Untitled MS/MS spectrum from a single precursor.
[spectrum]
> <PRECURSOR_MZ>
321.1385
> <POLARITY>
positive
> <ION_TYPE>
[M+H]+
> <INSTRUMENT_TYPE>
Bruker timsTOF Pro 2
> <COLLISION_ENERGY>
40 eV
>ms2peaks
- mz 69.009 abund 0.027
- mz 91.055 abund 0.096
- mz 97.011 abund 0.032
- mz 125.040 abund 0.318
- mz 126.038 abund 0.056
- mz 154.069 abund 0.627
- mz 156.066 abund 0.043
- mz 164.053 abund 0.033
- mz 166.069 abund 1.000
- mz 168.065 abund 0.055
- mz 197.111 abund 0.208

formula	C15H20N4O2S
rdbe	8
smiles	Cc1nc2c(s1)CCCC2CN(C)C(=O)Nc1nocc1C
